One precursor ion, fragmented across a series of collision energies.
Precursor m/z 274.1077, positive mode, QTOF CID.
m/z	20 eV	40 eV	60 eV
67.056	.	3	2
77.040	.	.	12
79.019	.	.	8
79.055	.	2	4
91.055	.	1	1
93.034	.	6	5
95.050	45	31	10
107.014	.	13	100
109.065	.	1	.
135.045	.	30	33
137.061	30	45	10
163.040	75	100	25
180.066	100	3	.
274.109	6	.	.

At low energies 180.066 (C9H10NO3+) dominates the spectrum; 107.014 (C6H3O2+) does so at high energies.
Adduct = [M+H]+
Formula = C15H15NO4
Smiles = C(=O)(NCCc1ccco1)c1ccc2c(c1)OCCO2
